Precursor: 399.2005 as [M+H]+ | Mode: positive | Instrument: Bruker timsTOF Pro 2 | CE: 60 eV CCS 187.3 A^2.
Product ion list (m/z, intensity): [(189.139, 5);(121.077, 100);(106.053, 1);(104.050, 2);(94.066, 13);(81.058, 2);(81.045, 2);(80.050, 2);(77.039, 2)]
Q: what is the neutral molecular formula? C19H25F3N4O2. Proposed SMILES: O=C(NC1CCCc2cn(C3CCCC3)nc21)C1CC(=O)N(CC(F)(F)F)C1.
